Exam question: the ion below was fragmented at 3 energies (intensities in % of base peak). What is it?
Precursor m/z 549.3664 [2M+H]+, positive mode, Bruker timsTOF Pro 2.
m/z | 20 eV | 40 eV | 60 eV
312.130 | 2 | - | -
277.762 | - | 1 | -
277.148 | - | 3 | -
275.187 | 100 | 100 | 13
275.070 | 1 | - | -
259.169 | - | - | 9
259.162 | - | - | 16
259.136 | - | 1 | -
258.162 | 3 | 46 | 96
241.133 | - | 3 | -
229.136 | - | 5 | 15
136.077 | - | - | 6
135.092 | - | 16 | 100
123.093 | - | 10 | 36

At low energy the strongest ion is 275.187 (C15H23N4O+), but at high energy 135.092 (C8H11N2+) outgrows it.
Question: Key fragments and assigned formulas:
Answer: 275.187 C15H23N4O+; 258.162 C15H20N3O+; 229.136 C14H17N2O+; 135.092 C8H11N2+; 123.093 C7H11N2+
Question: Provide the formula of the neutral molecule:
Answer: C15H22N4O
Question: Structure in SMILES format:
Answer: Cn1nc(C2CC2)cc1CNC(=O)C1CC(N)C2CC12
